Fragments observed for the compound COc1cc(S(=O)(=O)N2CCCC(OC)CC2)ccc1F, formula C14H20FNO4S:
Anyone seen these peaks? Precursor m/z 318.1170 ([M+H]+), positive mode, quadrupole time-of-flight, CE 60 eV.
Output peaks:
Mz: 68.051, ab: 5; Mz: 74.015, ab: 5; Mz: 75.024, ab: 22; Mz: 77.039, ab: 34; Mz: 82.022, ab: 4; Mz: 95.029, ab: 100; Mz: 97.045, ab: 8; Mz: 110.016, ab: 53; Mz: 123.036, ab: 2; Mz: 125.040, ab: 30; Mz: 153.047, ab: 2
